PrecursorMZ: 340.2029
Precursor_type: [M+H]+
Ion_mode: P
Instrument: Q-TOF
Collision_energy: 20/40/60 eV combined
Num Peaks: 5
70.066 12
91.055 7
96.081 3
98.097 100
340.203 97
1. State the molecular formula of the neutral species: C20H25N3O2
2. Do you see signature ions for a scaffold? 91.055 = benzyl/tropylium
3. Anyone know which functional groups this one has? amide; tertiary amine; benzene ring; pyridine; piperidine
4. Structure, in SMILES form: CN1CCC(N(C)C(=O)c2ccnc(OCc3ccccc3)c2)CC1
5. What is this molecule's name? 2-(benzyloxy)-N-methyl-N-(1-methylpiperidin-4-yl)pyridine-4-carboxamide
